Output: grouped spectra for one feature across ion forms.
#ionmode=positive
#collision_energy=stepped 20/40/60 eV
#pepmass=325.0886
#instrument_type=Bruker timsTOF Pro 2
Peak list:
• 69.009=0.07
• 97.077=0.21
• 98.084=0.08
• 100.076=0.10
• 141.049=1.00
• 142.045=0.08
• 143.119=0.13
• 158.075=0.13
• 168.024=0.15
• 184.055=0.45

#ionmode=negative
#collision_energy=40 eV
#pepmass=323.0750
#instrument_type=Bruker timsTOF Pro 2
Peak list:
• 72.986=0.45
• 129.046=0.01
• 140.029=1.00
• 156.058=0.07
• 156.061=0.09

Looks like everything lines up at 324.0813 from 325.0886 as [M+H]+, 324.0823 from 323.0750 as [M-H]- neutral.
Formula	C12H16N6OS2
Fragments	from the [M+H]+ precursor, 184.055 C7H10N3OS+, 168.024 C6H6N3OS+, 158.075 C6H12N3S+, 142.045 C5H8N3S+, 141.049 C6H9N2S+
Smiles	CN(C)c1nc(CNC(=O)Nc2nnc(C3CC3)s2)cs1
